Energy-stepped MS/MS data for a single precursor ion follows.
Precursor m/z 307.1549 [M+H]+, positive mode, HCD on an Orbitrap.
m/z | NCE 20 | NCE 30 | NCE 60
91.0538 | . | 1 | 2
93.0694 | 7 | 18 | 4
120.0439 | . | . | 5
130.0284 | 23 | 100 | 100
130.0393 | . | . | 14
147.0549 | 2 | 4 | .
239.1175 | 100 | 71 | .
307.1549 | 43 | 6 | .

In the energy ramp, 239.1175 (C15H15N2O+) starts as the base peak and 130.0284 (C8H4NO+) ends as it.
1. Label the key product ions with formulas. 239.1175 C15H15N2O+; 130.0284 C8H4NO+; 93.0694 C7H9+
2. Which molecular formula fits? C18H18N4O
3. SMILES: N#Cc1cccc(C(=O)N2C3CCC2CC(n2cccn2)C3)c1
